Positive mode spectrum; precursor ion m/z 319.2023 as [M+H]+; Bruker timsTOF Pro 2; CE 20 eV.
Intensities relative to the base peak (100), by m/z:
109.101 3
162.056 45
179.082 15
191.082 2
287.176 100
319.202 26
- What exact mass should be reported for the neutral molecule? 318.1943
- Assigned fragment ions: 287.176 C17H23N2O2+; 179.082 C9H11N2O2+; 162.056 C9H8NO2+
- NEUTRAL_LOSSES: CH4O (methanol) to 287.176
- Suggest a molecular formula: C18H26N2O3
- Sum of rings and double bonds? 7
- Can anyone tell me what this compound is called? N1-{[1-(2-methoxyethyl)cyclopentyl]methyl}-N3-methylbenzene-1,3-dicarboxamide
- Structure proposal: CNC(=O)c1cccc(C(=O)NCC2(CCOC)CCCC2)c1
